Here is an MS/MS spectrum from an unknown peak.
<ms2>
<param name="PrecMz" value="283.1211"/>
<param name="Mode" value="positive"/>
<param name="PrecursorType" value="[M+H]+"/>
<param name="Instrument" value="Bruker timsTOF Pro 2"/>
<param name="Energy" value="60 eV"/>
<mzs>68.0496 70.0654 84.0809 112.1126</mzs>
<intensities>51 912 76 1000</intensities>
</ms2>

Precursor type [M+H]+; M(neutral) = 283.1211 - 1.0073 = 282.1138 Da.
The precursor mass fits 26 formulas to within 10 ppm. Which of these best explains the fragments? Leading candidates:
C14H19ClN2O2 +1.1 ppm, 100%
C9H20Cl2N6 +4.2 ppm, 100%
C8H14N10S +5.2 ppm, 100%
C12H15F5N2 -6.1 ppm, 100%
C20H14N2 -6.6 ppm, 100%
Explained-intensity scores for C14H19ClN2O2 and C20H14N2 are indistinguishable; the molecular formula is C14H19ClN2O2 (+1.1 ppm, RDBE 6).
Identify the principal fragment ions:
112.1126 C7H14N+, loss of C7H6ClNO2
84.0809 C5H10N+, loss of C9H10ClNO2
70.0654 C4H8N+, loss of C10H12ClNO2; pyrrolinium (proline/pyrrolidine immonium)
68.0496 C4H6N+, loss of C10H14ClNO2
Proposed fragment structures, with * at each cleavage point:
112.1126 *C1CCCN1CCC
68.0496 *C1CCCN1*
Structure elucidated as CCCN1CCCC1C(=O)Nc1ccc(O)c(Cl)c1; its formula is C14H19ClN2O2.
